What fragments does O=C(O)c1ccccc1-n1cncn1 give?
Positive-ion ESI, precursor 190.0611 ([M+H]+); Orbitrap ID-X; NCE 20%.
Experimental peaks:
145.039 | 18; 146.023 | 3; 163.050 | 2; 172.050 | 29 (C9H6N3O+); 190.061 | 100 (C9H8N3O2+)
